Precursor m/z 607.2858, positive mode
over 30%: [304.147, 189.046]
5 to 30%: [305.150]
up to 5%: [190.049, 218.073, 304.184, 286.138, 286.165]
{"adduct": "[2M+H]+", "neutral_mass": "303.1383", "formula": "C16H18FN3O2", "fragments": "189.046 C10H6FN2O+", "smiles": "CC1CC(O)CCN1C(=O)c1cnn(-c2ccccc2F)c1", "instrument": "Bruker timsTOF Pro 2", "collision_energy": "stepped 20/40/60 eV", "ccs": "241.3"}
